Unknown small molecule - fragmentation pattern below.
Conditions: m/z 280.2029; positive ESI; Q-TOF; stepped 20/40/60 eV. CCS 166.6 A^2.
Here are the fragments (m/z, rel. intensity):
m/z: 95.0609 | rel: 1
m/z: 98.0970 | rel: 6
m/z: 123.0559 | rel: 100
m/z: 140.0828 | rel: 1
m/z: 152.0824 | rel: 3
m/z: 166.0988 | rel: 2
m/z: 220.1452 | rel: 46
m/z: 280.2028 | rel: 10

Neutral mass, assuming [M+H]+: 280.2029 - 1.0073 = 279.1956 Da.
10 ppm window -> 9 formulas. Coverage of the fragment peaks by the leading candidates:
C12H26FN3O3 -0.7 ppm, 99%
C8H25N9S +0.9 ppm, 99%
C13H30NO3P -2.5 ppm, 100%
C15H25N3O2 +3.4 ppm, 100%
C10H26ClN7 +6.5 ppm, 98%
Equal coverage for C15H25N3O2 and C13H30NO3P in the MS/MS; the formula we report is C15H25N3O2 (+3.4 ppm, RDBE 5).
Interpretation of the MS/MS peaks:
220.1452 C12H18N3O+, loss of C3H8O
152.0824 C7H10N3O+, loss of C8H16O
123.0559 C6H7N2O+, loss of C9H19NO
98.0970 C6H12N+, loss of C9H14N2O2
Annotation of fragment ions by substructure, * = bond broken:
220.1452 *C1CCCN(C(=O)c2n[nH]c(C)c2C)CC1
123.0559 *C(=O)c1n[nH]c(C)c1C
98.0970 *C1CCCN(*)CC1
What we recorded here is 1-(4,5-dimethyl-1H-pyrazole-3-carbonyl)-4-propoxyazepane, with formula C15H25N3O2 and SMILES Cc1[nH]nc(C(=O)N2CCCC(OCCC)CC2)c1C.
Some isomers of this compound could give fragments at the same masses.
